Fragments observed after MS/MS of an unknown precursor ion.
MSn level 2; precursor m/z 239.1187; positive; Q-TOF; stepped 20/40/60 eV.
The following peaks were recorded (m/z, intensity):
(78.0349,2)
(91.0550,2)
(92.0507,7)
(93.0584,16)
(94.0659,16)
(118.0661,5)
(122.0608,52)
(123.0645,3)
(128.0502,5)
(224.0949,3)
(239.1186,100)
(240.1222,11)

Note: [M+H]+ assumed; M = 239.1187 - 1.0073 = 238.1114 Da.
Q: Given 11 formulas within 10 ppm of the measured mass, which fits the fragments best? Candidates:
C12H15FN2O2 -1.4 ppm, 84%
C7H16ClFN6 +2.2 ppm, 62%
C15H14N2O +3.4 ppm, 89%
C10H14F4N2 +8.9 ppm, 28%
C8H11FN8 +9.9 ppm, 46%
We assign C15H14N2O, which fits the MS/MS peaks best (+3.4 ppm; RDBE = 10).
Here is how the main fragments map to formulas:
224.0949 C14H12N2O+, loss of a methyl radical (CH3)
128.0502 C9H6N+, loss of C6H9NO
122.0608 C7H8NO+, loss of C8H7N
118.0661 C8H8N+, loss of C7H7NO
94.0659 C6H8N+, loss of C9H7NO
93.0584 C6H7N+, loss of C9H8NO
92.0507 C6H6N+, loss of C9H9NO
Substructure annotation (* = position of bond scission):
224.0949 *c1ccc(C(=O)N2CCc3ccccc32)cn1
122.0608 *C(=O)c1ccc(C)nc1
118.0661 *N1CCc2ccccc21
94.0659 *c1ccc(C)nc1
Correct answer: Cc1ccc(C(=O)N2CCc3ccccc32)cn1 with formula C15H14N2O
